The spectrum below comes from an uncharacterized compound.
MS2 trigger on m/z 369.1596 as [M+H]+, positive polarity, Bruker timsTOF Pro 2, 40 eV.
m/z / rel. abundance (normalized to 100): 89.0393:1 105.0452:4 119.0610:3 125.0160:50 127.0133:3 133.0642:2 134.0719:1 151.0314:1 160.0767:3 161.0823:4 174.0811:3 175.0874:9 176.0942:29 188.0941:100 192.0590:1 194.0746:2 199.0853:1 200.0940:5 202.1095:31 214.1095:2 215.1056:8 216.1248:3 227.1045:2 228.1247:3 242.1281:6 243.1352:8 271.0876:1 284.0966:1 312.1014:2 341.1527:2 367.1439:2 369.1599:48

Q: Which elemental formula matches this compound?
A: C19H21ClN6
Q: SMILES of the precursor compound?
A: Cn1c(-c2ccccn2)nnc1N1CCN(Cc2cccc(Cl)c2)CC1
